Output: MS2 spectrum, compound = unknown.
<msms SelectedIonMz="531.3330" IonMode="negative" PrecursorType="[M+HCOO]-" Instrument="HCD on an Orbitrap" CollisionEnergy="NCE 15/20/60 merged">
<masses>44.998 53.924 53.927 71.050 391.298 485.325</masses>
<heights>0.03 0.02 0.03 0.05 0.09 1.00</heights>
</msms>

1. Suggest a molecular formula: C30H46O5
2. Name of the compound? 1-oxo-3beta,23-dihydroxyolean-12-en-28-oic acid
3. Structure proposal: CC1(C)CCC2(C(=O)O)CCC3(C)C(=CCC4C5(C)C(=O)CC(O)C(C)(CO)C5CCC43C)C2C1
